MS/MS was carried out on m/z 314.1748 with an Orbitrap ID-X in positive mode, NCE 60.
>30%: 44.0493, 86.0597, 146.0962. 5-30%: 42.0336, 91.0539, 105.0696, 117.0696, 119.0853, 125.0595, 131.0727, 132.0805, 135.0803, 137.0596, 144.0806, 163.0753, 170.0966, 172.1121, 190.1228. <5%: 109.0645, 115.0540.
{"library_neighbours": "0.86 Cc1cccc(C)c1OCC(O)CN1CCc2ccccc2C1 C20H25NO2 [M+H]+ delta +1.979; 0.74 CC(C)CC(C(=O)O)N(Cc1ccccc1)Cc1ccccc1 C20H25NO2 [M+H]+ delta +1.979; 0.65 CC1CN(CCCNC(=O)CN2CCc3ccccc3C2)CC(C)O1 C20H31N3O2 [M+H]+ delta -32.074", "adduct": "[M+H]+", "candidate_formulas": "C19H23NO3 (-0.9 ppm), C14H23F4NO2 (+3.3 ppm), C12H20FN7O2 (+4.1 ppm); 15 CHNOPSFCl formulas within 5 ppm", "formula": "C19H23NO3", "precursor_ion": "C19H24NO3+", "smiles": "C(O)(COc1cccc(OC)c1)CN1CCc2ccccc2C1", "name": "1-(3,4-dihydro-1H-isoquinolin-2-yl)-3-(3-methoxyphenoxy)propan-2-ol"}
